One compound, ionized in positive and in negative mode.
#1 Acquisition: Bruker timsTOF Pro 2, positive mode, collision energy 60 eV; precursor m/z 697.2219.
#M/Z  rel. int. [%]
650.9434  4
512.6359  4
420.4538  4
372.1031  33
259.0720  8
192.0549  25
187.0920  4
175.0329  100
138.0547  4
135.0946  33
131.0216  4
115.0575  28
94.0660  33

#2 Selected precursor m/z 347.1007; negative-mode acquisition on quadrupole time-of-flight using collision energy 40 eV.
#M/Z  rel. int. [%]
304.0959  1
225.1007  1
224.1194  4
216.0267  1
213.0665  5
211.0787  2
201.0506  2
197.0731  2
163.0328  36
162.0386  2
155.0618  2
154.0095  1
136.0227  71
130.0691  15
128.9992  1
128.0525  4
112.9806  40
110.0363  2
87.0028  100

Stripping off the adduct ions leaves 348.1073 from 697.2219 as [2M+H]+, 348.1080 from 347.1007 as [M-H]-.
Top-ranked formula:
C16H20N4OS2
Which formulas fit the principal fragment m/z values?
from the [2M+H]+ precursor, 175.0329 C9H7N2S+, 115.0575 C6H11S+, 94.0660 C6H8N+
Tentative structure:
CC1(CNC(=O)NCc2nnc(-c3ccccc3)s2)CCCS1
